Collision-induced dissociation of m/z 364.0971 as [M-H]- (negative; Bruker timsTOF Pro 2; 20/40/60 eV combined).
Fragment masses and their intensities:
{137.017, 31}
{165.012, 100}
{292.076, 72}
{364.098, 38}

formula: C18H20ClNO5
fragments: 292.076 C15H15ClNO3-; 165.012 C9H6ClO-; 137.017 C8H6Cl-
groups: carboxylic acid; amide; benzene ring; furan; aryl chloride
smiles: Cc1c(C(=O)N(CCC(=O)O)C2CCOCC2)oc2ccc(Cl)cc12
name: 3-[1-(5-chloro-3-methyl-1-benzofuran-2-yl)-N-(oxan-4-yl)formamido]propanoic acid
